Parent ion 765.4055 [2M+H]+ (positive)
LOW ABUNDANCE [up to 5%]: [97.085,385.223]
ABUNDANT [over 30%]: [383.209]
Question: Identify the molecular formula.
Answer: C21H26N4O3
Question: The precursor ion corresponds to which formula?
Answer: C42H53N8O6+
Question: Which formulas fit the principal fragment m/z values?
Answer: 383.209 C21H27N4O3+
Question: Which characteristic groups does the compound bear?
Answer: amide, lactam, alcohol, benzene ring, imidazole
Question: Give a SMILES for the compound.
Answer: C1CCC(=O)N1c1ccc(CC(=O)NC2CC(Cn3ccnc3)CC2O)cc1
Question: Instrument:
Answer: Bruker timsTOF Pro 2
Question: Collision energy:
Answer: 20/40/60 eV combined
